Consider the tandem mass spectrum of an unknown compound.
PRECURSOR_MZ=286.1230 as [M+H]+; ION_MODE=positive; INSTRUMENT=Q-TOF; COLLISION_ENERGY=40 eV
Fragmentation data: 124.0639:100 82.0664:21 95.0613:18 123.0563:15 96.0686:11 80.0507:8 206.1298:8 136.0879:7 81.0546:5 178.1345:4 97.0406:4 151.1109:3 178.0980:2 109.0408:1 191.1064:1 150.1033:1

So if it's [M+H]+, the molecule itself is 286.1230 - 1.0073 = 285.1157 Da.
Accurate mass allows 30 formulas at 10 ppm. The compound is C12H19N3O3S (+3.5 ppm, 5 rings plus double bonds).
Explaining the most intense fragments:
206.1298 C11H16N3O+, loss of CH4O2S
178.1345 C10H16N3+, loss of C2H4O3S
136.0879 C7H10N3+, loss of C5H10O3S
Hence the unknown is CC(C(=O)Nc1cnc(C(C)(C)C)nc1)S(C)(=O)=O, corresponding to C12H19N3O3S.
